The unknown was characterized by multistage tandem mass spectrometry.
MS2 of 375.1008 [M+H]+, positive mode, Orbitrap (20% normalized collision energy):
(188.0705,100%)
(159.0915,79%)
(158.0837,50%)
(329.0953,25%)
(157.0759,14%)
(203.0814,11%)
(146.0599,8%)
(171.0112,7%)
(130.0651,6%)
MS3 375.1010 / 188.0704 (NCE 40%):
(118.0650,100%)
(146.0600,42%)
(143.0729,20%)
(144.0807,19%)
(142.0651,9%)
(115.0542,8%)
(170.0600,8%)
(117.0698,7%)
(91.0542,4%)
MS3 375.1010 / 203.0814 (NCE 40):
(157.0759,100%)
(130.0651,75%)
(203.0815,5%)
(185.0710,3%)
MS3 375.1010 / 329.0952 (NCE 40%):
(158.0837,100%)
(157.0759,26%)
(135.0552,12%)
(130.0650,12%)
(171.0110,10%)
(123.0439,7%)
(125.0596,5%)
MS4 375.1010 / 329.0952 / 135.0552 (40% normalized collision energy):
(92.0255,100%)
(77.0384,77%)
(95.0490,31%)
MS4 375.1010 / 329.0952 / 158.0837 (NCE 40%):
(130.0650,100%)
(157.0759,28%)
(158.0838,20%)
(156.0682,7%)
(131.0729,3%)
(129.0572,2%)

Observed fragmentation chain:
C18H19N2O5S+, minus C7H9NO3S gives C11H10NO2+
C18H19N2O5S+, minus C7H8O3S gives C11H11N2O2+
C18H19N2O5S+, minus CH2O2 gives C17H17N2O3S+, minus C7H7O3S gives C10H10N2+
formula: C18H18N2O5S
smiles: c1ccc2c(CC(NS(=O)(=O)c3ccc(OC)cc3)C(=O)O)c[nH]c2c1
name: N-[(4-methoxyphenyl)sulfonyl]tryptophan
